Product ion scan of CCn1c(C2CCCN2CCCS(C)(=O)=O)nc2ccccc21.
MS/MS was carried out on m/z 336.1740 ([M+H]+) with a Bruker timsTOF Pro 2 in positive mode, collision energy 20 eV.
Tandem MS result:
m/z  relative abundance
147.092  9
178.134  5
190.090  100
192.087  5
336.174  28
CCS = 175.5
